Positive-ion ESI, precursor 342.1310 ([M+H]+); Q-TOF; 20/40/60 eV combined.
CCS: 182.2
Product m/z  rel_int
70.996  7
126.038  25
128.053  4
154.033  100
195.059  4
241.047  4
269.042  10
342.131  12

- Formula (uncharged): C15H23N3O2S2
- SMILES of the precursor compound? CCc1nc(C)c(C(=O)N2CSCC2C(=O)NC(C)CC)s1
